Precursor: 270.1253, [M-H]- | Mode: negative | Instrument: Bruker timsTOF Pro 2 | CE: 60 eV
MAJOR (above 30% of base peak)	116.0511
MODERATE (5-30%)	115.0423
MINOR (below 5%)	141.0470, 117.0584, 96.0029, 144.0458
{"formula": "C15H17N3O2", "smiles": "c1ccc2cc(C(=O)N3CCC(C(N)=O)CC3)[nH]c2c1"}
